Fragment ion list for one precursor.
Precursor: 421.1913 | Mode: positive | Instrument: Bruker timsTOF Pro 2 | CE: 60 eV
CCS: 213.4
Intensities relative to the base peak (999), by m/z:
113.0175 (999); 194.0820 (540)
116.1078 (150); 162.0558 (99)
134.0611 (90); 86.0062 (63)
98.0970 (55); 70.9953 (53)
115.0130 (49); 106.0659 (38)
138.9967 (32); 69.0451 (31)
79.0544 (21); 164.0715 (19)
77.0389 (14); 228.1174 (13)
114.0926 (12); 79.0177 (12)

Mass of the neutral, [M+H]+ basis: 421.1913 - 1.0073 = 420.1840 Da
Elemental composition C20H28N4O4S (+2.1 ppm, RDBE 9), picked from 145 formulas within 10 ppm.
Candidate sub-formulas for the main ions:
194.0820 C10H12NO3+, loss of C10H17N3OS
162.0558 C9H8NO2+, loss of C11H21N3O2S
138.9967 C5H3N2OS+, loss of C15H26N2O3
134.0611 C8H8NO+, loss of C12H21N3O3S
116.1078 C6H14NO+, loss of C14H15N3O3S
113.0175 C4H5N2S+, loss of C16H24N2O4
106.0659 C7H8N+, loss of C13H21N3O4S
98.0970 C6H12N+, loss of C14H17N3O4S
86.0062 C3H4NS+, loss of C17H25N3O4
Structure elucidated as CCc1[nH]c(C(=O)Nc2nc(CN3CC(C)OC(C)C3)cs2)c(C)c1C(=O)OC; its formula is C20H28N4O4S.
